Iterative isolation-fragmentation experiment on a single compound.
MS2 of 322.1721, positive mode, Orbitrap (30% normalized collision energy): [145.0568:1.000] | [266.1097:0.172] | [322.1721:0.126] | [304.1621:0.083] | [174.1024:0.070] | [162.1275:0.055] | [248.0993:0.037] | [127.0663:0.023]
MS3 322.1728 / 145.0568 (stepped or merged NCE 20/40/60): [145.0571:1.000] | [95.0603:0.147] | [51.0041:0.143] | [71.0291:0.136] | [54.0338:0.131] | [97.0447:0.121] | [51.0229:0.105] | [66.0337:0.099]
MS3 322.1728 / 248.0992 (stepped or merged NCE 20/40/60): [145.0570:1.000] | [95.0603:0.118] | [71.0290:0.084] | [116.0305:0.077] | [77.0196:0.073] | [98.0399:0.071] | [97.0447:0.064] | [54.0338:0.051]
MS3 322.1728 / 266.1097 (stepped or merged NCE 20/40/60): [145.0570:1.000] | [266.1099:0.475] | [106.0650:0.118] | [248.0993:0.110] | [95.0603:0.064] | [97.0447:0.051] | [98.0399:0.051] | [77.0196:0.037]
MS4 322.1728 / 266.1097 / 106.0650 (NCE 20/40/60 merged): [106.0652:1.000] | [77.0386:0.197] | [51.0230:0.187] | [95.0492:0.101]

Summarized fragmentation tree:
C17H22F2N3O+, minus C11H15NO gives C6H7F2N2+
C17H22F2N3O+, minus C4H10O gives C13H12F2N3+
C17H22F2N3O+, minus C4H8 gives C13H14F2N3O+, minus C6H6F2N2O gives C7H8N+
Question: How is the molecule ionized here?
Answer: [M+H]+
Question: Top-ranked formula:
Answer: C17H21F2N3O
Question: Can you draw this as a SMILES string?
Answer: c1(C)cc(C(F)F)nn1CC(=O)Nc1ccc(C(C)CC)cc1
Question: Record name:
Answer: N-(4-sec-butylphenyl)-2-[3-(difluoromethyl)-5-methyl-1H-pyrazol-1-yl]acetamide
